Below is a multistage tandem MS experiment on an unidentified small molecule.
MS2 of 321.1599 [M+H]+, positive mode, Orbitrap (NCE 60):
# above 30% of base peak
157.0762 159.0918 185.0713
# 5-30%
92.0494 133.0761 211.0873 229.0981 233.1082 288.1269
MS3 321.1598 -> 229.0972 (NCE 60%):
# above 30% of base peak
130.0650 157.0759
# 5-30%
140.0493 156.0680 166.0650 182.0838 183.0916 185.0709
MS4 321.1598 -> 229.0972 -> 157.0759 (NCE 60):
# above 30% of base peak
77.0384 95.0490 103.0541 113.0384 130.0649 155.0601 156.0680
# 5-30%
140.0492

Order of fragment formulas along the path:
C20H21N2O2+ -(C7H8)-> C13H13N2O2+ -(C3H4O2)-> C10H9N2+
Write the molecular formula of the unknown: C20H20N2O2. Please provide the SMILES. Cc1ccc(C2Nc3ccccc3NC3=C2C(=O)OC(C)C3)cc1.
